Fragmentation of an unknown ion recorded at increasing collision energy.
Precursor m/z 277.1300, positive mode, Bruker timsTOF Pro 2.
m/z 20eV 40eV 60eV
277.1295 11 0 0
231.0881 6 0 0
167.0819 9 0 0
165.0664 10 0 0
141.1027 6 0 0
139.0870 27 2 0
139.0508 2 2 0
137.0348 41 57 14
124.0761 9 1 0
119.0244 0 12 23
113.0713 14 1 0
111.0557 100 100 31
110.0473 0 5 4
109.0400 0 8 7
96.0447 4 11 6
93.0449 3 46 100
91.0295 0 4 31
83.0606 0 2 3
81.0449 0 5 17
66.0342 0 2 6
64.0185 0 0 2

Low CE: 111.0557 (C5H7N2O+) most intense. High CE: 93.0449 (C5H5N2+) most intense.
1. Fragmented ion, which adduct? [M+H]+
2. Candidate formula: C13H16N4O3
3. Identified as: 1-(2-ethoxypyridin-3-yl)-3-[(3-methyl-1,2-oxazol-5-yl)methyl]urea
4. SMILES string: CCOc1ncccc1NC(=O)NCc1cc(C)no1
